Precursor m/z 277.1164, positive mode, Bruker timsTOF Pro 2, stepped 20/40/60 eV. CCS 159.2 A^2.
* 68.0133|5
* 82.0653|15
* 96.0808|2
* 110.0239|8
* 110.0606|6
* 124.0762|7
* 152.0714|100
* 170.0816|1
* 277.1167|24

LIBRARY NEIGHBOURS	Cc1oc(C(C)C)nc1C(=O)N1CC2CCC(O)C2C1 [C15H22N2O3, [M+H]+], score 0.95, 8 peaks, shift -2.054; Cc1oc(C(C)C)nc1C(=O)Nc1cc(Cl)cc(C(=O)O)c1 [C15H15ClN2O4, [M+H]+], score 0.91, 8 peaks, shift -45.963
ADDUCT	[M+H]+
NEUTRAL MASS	276.1086
CANDIDATE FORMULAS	C12H15F3N2O2 (+2.0 ppm), C11H20ClF3O2 (-4.6 ppm), C12H18F2N2OS (-6.0 ppm); 20 CHNOPSFCl formulas within 10 ppm
FORMULA	C12H15F3N2O2
FRAGMENTS	152.0714 C8H10NO2+, 124.0762 C7H10NO+, 110.0239 C5H4NO2+, 82.0653 C5H8N+, 68.0133 C3H2NO+
SMILES	Cc1oc(C(C)C)nc1C(=O)N1CC(C(F)(F)F)C1
